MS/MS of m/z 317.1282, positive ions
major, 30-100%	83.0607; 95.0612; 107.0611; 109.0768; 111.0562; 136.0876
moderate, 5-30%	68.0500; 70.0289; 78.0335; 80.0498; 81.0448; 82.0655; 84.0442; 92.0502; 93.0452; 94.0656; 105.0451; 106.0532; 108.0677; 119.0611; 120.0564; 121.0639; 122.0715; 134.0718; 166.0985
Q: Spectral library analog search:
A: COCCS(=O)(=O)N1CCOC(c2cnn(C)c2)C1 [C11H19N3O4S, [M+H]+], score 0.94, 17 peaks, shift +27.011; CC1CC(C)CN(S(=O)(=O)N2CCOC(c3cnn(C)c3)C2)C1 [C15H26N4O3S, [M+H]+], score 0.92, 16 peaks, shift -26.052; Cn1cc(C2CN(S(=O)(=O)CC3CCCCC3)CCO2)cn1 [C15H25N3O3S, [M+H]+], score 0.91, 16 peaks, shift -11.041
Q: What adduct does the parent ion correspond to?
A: [M+H]+
Q: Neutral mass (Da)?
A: 316.1205
Q: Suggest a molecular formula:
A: C12H20N4O4S
Q: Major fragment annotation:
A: 111.0562 C5H7N2O+, 109.0768 C6H9N2+, 107.0611 C6H7N2+, 95.0612 C5H7N2+, 83.0607 C4H7N2+
Q: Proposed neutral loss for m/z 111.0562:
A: C7H14N2O3S
Q: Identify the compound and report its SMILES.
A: C1COC(c2cnn(C)c2)CN1S(=O)(=O)N1CCOCC1
Q: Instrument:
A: Bruker timsTOF Pro 2
Q: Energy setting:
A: 60 eV
Q: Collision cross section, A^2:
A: 170.0
